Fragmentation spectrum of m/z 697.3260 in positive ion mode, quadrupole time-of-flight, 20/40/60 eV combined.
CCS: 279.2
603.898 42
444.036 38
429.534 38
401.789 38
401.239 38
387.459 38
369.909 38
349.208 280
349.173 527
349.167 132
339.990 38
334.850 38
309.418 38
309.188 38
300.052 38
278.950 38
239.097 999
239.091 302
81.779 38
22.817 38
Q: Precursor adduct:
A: [2M+H]+
Q: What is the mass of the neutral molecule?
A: 348.1605
Q: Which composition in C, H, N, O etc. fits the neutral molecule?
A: C19H25ClN2O2
Q: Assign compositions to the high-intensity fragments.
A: 349.167 C19H26ClN2O2+
